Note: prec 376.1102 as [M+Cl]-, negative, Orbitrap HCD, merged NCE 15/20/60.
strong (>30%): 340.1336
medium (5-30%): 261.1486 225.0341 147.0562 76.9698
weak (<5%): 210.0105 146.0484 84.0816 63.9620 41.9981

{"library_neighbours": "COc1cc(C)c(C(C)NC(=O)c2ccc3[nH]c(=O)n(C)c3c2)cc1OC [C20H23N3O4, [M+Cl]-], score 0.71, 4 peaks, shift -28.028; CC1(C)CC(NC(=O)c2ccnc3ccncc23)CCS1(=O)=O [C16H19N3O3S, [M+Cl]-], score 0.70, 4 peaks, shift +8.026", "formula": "C15H23N3O4S", "precursor_ion": "C15H23ClN3O4S-", "fragments": "340.1336 C15H22N3O4S-, 261.1486 C14H19N3O2-, 225.0341 C9H9N2O3S-, 147.0562 C8H7N2O-, 84.0816 C5H10N-, 76.9698 CHO2S-, 41.9981 CNO-", "smiles": "CC1CN(C(=O)NCc2cccc(NS(C)(=O)=O)c2)CCCO1"}
